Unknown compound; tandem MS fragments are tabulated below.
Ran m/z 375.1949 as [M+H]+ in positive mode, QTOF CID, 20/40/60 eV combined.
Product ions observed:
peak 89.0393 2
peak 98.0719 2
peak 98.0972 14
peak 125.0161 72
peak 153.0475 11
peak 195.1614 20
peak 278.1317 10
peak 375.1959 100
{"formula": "C20H27ClN4O", "name": "3-(2-chlorophenyl)-1-{3-[(3,5-dimethyl-1H-1,2,4-triazol-1-yl)methyl]piperidin-1-yl}-2-methylpropan-1-one", "smiles": "Cc1nc(C)n(CC2CCCN(C(=O)C(C)Cc3ccccc3Cl)C2)n1"}
